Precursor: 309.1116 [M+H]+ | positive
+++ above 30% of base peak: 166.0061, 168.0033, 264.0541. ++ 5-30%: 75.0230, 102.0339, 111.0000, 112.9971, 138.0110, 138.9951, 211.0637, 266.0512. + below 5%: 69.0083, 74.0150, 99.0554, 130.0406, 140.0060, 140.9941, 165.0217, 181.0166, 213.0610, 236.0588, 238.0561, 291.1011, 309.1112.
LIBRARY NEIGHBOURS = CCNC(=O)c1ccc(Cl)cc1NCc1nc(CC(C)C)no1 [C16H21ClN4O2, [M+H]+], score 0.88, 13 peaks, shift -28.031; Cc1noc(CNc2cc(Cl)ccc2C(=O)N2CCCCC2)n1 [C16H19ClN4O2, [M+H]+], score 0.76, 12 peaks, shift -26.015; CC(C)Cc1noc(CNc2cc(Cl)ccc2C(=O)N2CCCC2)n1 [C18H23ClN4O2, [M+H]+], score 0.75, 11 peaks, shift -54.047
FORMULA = C14H17ClN4O2
FRAGMENTS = 264.0541 C12H11ClN3O2+; 211.0637 C10H12ClN2O+; 166.0061 C8H5ClNO+; 138.9951 C7H4ClO+; 138.0110 C7H5ClN+; 111.0000 C6H4Cl+; 102.0339 C7H4N+; 75.0230 C6H3+
RDBE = 8
NAME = 4-chloro-2-{[(3-ethyl-1,2,4-oxadiazol-5-yl)methyl]amino}-N,N-dimethylbenzamide
SMILES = CCc1noc(CNc2cc(Cl)ccc2C(=O)N(C)C)n1
INSTRUMENT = Bruker timsTOF Pro 2
COLLISION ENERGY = stepped 20/40/60 eV
CCS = 167.9
